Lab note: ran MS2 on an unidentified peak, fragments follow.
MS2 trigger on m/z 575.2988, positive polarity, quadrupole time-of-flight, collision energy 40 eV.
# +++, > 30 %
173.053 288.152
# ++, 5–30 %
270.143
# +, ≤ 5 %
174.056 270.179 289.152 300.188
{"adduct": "[2M+H]+", "formula": "C13H19F2N3O2", "smiles": "Cc1nn(CC(F)F)cc1C(=O)N(C)C1CCCC1O"}
